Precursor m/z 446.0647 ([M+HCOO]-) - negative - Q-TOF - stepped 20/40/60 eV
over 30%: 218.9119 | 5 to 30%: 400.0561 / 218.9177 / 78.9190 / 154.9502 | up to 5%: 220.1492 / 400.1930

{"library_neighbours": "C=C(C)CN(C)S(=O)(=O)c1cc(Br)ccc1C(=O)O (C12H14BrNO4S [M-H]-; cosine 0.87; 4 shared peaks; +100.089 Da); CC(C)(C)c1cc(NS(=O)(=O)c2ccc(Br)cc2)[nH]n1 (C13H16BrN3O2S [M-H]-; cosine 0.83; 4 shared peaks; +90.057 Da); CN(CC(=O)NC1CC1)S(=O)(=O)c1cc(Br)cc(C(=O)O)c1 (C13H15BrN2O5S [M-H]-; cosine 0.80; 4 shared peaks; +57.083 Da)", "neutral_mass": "401.0660", "formula": "C17H24BrNO3S", "precursor_ion": "C18H25BrNO5S-", "smiles": "CC1CCCC(NC(=O)C(C)CS(=O)(=O)c2ccc(Br)cc2)C1"}
